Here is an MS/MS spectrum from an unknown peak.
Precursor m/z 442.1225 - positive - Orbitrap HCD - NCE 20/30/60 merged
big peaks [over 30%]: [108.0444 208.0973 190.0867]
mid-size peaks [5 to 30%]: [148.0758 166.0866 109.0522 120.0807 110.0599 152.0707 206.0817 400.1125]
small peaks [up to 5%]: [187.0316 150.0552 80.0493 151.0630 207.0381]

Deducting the [M+H]+ adduct from the precursor gives 442.1225 - 1.0073 = 441.1152 Da.
Elemental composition C19H18F3N3O6 (+1.0 ppm, RDBE 11), picked from 133 formulas within 5 ppm.
Here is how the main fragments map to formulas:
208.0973 C11H14NO3+, loss of C8H5F3N2O3
190.0867 C11H12NO2+, loss of C8H7F3N2O4
166.0866 C9H12NO2+, loss of C10H7F3N2O4
148.0758 C9H10NO+, loss of C10H9F3N2O5
108.0444 C6H6NO+, loss of C13H13F3N2O5
These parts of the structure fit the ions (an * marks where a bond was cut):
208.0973 *C(C)(O)COc1ccc(NC(C)=O)cc1
190.0867 *C(*)(C)COc1ccc(NC(C)=O)cc1
166.0866 *COc1ccc(NC(C)=O)cc1
108.0444 *Nc1ccc(O*)cc1
Solution: Andarine (C19H18F3N3O6), SMILES CC(=O)Nc1ccc(OCC(C)(O)C(=O)Nc2ccc([N+](=O)[O-])c(C(F)(F)F)c2)cc1.
